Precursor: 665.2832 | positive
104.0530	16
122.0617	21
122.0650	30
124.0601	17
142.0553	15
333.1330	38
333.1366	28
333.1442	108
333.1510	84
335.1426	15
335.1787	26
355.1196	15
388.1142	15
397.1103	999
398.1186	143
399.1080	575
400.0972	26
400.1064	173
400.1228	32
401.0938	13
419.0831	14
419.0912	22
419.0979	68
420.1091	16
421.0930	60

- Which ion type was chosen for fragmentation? [2M+H]+
- Best-fit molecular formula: C15H22F2N2O2S
- Top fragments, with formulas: 333.1442 C15H23F2N2O2S+; 122.0650 C4H12NOS+
- Tentative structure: CC(CS(C)=O)NC(=O)NC(c1ccc(F)cc1F)C(C)C
- State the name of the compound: 1-[1-(2,4-difluorophenyl)-2-methylpropyl]-3-(1-methanesulfinylpropan-2-yl)urea
- Instrument: Bruker timsTOF Pro 2
- CE: 20 eV
- CCS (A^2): 246.2
